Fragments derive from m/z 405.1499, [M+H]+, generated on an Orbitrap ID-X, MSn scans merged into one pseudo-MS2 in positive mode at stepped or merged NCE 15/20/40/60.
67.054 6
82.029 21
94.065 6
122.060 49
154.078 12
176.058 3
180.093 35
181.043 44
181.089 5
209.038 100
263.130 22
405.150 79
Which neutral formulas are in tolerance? C15H25ClF4N4S (+0.4 ppm), C18H21FN6O2S (-1.1 ppm), C10H23ClF2N10OS (-1.8 ppm), C11H24ClF2N8O2P (+2.4 ppm), C12H26ClFN6O4S (+4.3 ppm); 80 CHNOPSFCl formulas within 5 ppm
What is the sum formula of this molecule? C18H21FN6O2S
Q: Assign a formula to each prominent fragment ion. 263.130 C13H16FN4O+, 209.038 C9H9N2O2S+, 181.043 C8H9N2OS+, 180.093 C9H11FN3+, 122.060 C7H8NO+
Which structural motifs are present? amide, thioether, piperazine, pyrimidine, aryl fluoride
Structural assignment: Cc1ncnc(N2CCN(C(=O)CC3CSc4ncc(C)c(=O)n43)CC2)c1F
